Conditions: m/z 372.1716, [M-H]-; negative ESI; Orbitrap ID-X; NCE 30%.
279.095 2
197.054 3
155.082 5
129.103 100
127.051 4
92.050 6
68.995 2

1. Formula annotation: C20H24FN3O3
2. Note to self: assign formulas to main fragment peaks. 155.082 C7H11N2O2-; 129.103 C6H13N2O-; 92.050 C6H6N-
3. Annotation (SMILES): CCCNC(=O)C(C)NC(=O)NCc1cccc(Oc2ccccc2F)c1
